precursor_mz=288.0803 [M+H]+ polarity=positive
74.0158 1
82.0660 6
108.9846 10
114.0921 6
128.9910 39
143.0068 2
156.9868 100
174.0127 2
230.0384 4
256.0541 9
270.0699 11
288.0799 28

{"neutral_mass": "287.0724", "formula": "C13H15ClFNO3", "fragments": "270.0699 C13H14ClFNO2+, 256.0541 C12H12ClFNO2+, 230.0384 C10H10ClFNO2+, 156.9868 C7H3ClFO+, 128.9910 C6H3ClF+, 114.0921 C6H12NO+, 82.0660 C5H8N+", "smiles": "COC1CC(CO)N(C(=O)c2cc(Cl)ccc2F)C1", "instrument": "Bruker timsTOF Pro 2", "collision_energy": "20/40/60 eV combined"}
